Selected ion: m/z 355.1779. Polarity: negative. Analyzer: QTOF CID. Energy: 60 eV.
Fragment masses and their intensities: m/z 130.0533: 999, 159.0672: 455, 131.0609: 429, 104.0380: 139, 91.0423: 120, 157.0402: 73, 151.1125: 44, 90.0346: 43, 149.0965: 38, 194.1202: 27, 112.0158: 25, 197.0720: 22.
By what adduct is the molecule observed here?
[M-H]-
Which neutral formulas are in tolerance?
C19H24N4O3 (+0.9 ppm), C12H21FN10O2 (+5.3 ppm), C15H30ClFN2O4 (-7.4 ppm); 52 CHNOPSFCl formulas within 10 ppm
Which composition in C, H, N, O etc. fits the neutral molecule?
C19H24N4O3
Assign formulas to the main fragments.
159.0672 C8H7N4-, 151.1125 C10H15O-, 149.0965 C10H13O-, 91.0423 C6H5N-, 90.0346 C6H4N-
Which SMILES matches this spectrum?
CC(CC(=O)O)(C(=O)Nc1cccc(-n2ccnn2)c1)C1CCCCC1
Putative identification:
3-cyclohexyl-3-methyl-3-{[3-(1H-1,2,3-triazol-1-yl)phenyl]carbamoyl}propanoic acid
